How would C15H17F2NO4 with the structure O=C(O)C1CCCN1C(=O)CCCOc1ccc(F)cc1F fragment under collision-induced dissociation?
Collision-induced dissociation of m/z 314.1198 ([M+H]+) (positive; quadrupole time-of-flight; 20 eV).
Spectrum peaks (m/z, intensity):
70.0661 9 <C4H8N+> | 116.0713 100 <C5H10NO2+> | 157.0467 5 <C8H7F2O+> | 184.0978 88 | 199.0573 53 <C10H9F2O2+> | 268.1147 12 <C14H16F2NO2+> | 314.1207 58 <C15H18F2NO4+>
